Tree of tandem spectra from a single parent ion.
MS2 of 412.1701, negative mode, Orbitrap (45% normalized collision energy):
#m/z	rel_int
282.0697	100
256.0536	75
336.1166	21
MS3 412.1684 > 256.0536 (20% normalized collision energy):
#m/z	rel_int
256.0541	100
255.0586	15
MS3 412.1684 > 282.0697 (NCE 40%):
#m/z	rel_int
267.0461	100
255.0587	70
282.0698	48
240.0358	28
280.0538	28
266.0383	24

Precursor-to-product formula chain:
C22H26N3O3S- -(C9H16O2)-> C13H10N3OS-
C22H26N3O3S- -(C7H14O2)-> C15H12N3OS-
ADDUCT	[M-H]-
FORMULA	C22H27N3O3S
SMILES	COCCOC1CCC(Nc2cc(=O)n(C)c3ccc(-c4cncs4)cc23)CC1
NAME	CD38 inhibitor 1
